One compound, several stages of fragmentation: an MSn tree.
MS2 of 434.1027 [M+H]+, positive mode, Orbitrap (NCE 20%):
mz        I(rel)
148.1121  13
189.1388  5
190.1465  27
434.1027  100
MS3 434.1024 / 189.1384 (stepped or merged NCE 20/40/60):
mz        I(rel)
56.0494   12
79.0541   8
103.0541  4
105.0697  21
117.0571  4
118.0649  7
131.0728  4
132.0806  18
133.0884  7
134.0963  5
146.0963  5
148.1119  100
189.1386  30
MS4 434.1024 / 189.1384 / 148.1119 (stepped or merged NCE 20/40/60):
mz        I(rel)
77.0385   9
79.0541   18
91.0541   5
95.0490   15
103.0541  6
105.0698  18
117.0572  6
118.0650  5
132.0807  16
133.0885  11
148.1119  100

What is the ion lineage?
C20H24N3O2S3+, minus C8H7NO2S3 gives C12H17N2+, minus C2H3N gives C10H14N+
MolecularFormula: C20H23N3O2S3
Report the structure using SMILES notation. Cc1csc(-c2csc(S(=O)(=O)N3CCN(c4cccc(C)c4C)CC3)c2)n1
Compound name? 1-(2,3-DIMETHYLPHENYL)-4-{[4-(4-METHYL-1,3-THIAZOL-2-YL)THIOPHEN-2-YL]SULFONYL}PIPERAZINE
